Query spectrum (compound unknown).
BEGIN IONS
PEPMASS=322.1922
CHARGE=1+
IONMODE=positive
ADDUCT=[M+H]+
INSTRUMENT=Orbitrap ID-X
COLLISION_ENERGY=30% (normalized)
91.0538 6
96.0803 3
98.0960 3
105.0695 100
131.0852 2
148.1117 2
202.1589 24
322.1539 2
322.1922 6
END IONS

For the [M+H]+ case the neutral comes to 322.1922 - 1.0073 = 321.1849 Da.
Tolerance 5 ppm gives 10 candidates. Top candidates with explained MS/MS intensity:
C17H24FN3O2 -1.0 ppm, 100%
C20H23N3O +2.5 ppm, 100%
C18H28NO2P -2.6 ppm, 100%
C10H24FN9S -3.2 ppm, 98%
C19H28ClNO -3.2 ppm, 100%
Tie-break: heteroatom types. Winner C20H23N3O (+2.5 ppm, RDBE 11); runner-up C17H24FN3O2 needs more element kinds.
Peak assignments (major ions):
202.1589 C14H20N+, loss of C6H4N2O
105.0695 C8H9+, loss of C12H15N3O
98.0960 C6H12N+, loss of C14H12N2O
91.0538 C7H7+, loss of C13H17N3O; benzyl/tropylium
Solution: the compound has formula C20H23N3O and SMILES C(c1ccccc1C)N1CCCC(COc2cc(C#N)ccn2)C1.
